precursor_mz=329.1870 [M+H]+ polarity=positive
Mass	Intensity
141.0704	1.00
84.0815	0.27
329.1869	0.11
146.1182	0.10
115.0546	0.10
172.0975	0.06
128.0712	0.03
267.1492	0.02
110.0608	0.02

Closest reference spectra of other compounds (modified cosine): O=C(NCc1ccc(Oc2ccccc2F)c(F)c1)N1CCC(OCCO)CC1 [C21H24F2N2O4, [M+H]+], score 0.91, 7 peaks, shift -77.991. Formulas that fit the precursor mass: C18H29ClO3 (-2.4 ppm), C10H26FN6O3P (+2.8 ppm), C19H24N2O3 (+3.1 ppm), C13H26F2N2O5 (-3.8 ppm), C14H30F2N2S2 (-6.5 ppm); 38 CHNOPSFCl formulas within 10 ppm. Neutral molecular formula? C19H24N2O3. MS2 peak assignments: 172.0975 C8H14NO3+, 146.1182 C7H16NO2+, 141.0704 C11H9+, 128.0712 C6H10NO2+, 84.0815 C5H10N+. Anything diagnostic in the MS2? 84.0815 = tetrahydropyridinium (piperidine type). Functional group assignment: alcohol, urea, benzene ring, piperidine. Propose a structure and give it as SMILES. O=C(NCc1cccc2ccccc12)N1CCCC(OCCO)C1. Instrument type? Bruker timsTOF Pro 2. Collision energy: stepped 20/40/60 eV. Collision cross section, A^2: 174.6.
